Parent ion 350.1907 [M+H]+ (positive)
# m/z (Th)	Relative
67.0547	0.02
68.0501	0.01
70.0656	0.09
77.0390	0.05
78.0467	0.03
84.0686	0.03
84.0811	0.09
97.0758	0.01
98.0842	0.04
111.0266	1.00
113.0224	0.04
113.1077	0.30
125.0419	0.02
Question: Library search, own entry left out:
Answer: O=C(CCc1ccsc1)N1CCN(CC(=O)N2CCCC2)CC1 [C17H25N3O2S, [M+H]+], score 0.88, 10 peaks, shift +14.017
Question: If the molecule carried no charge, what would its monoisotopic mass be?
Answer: 349.1824
Question: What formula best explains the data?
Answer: C18H27N3O2S
Question: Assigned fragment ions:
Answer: 113.1077 C6H13N2+, 111.0266 C6H7S+, 98.0842 C5H10N2+, 84.0811 C5H10N+, 70.0656 C4H8N+
Question: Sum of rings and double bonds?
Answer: 7
Question: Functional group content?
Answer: amide; tertiary amine; piperazine; thiophene
Question: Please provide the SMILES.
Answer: Cc1ccc(CCC(=O)N2CCN(C(C)C(=O)NC3CC3)CC2)s1
Question: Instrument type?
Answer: Bruker timsTOF Pro 2
Question: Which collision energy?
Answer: 60 eV
Question: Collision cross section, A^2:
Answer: 183.4
